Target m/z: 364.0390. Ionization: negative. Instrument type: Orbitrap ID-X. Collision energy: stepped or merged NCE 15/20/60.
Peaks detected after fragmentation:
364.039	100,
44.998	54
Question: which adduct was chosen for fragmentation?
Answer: [M+Cl]-
Question: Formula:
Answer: C14H17Cl2N3O2
Question: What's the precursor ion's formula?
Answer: C14H17Cl3N3O2-
Question: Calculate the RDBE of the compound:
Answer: 7
Question: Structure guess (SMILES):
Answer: c1c(Cl)ccc(CC(C)NC(=O)N2CCNC(=O)C2)c1Cl
Question: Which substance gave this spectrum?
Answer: N-[1-(2,4-dichlorophenyl)propan-2-yl]-3-oxopiperazine-1-carboxamide
